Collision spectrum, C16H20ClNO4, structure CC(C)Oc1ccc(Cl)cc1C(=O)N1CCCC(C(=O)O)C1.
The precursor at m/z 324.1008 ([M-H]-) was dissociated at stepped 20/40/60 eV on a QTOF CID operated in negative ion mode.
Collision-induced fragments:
126.9961: 668
169.0430: 31
170.0018: 27
238.0648: 1000
280.1110: 176
282.0544: 98
324.1017: 891
CCS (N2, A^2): 175.2
